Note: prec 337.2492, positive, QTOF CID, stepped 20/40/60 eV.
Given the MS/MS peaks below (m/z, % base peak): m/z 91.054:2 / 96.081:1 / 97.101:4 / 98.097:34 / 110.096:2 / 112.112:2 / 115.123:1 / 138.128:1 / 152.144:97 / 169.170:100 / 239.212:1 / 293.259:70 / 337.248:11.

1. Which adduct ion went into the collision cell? [M+H]+
2. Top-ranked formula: C19H32N2O3
3. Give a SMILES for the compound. C1CN(CC2CC2)CCC1CNC(=O)C1(C(=O)O)CCCCCC1
4. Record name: 1-({[1-(cyclopropylmethyl)piperidin-4-yl]methyl}carbamoyl)cycloheptane-1-carboxylic acid
